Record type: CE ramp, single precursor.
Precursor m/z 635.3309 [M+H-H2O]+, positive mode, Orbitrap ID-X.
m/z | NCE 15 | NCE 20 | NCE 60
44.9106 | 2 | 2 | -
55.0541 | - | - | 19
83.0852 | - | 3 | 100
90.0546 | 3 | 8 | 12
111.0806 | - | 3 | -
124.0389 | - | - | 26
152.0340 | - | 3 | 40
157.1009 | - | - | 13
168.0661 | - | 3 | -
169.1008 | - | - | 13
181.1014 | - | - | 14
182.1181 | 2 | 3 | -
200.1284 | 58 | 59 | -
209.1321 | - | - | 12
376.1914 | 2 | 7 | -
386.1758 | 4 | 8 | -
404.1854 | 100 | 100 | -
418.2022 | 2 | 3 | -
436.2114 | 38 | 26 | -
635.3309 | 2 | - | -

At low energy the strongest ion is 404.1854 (C25H26NO4+), but at high energy 83.0852 (C6H11+) outgrows it.
Exercise: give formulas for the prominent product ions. 436.2114 C26H30NO5+; 404.1854 C25H26NO4+; 200.1284 C10H18NO3+; 124.0389 C6H6NO2+; 90.0546 C3H8NO2+; 83.0852 C6H11+; 55.0541 C4H7+
Formula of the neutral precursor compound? C36H48N2O9
Chemical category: Organic acids and derivatives > Carboxylic acids and derivatives
Candidate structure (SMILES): C1CCCCC1C(=O)NC(C)C(=O)OC1CC=CC=CC=CC(OC)CC(=O)NC2=CC(=O)C(O)=C(CCC=C(C)C(O)C1C)C2=O
Identify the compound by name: Hydroxymycotrienin A
